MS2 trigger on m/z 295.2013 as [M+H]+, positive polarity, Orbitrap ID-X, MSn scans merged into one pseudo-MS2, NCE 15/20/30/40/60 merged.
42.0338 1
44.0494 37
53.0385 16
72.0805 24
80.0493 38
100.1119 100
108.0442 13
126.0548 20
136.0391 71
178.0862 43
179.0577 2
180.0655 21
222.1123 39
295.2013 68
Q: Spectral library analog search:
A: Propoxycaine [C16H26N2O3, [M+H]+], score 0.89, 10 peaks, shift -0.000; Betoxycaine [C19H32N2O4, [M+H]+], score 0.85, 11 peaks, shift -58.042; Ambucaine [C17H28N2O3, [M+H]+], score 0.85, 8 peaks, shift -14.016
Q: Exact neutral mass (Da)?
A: 294.1943
Q: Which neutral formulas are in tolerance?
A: C16H26N2O3 (-1.1 ppm), C11H27ClN6O (+1.8 ppm), C10H27N6O2P (+2.4 ppm), C9H23FN8O2 (+4.2 ppm), C13H27FN2O4 (-5.0 ppm); 8 CHNOPSFCl formulas within 5 ppm
Q: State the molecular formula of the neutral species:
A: C16H26N2O3
Q: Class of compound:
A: Benzenoids > Benzene and substituted derivatives > Benzoic acids and derivatives
Q: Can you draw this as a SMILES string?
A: CCCOc1ccc(C(=O)OCCN(CC)CC)cc1N
Q: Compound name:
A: proparacaine
